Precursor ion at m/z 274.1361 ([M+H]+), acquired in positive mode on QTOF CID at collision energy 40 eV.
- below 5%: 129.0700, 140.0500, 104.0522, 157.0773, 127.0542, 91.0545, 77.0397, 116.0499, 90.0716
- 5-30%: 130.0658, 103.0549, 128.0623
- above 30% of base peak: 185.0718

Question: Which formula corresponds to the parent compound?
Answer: C15H16FN3O
Question: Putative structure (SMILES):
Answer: Cc1c(-c2ccccc2)n[nH]c1C(=O)N1CC(CF)C1
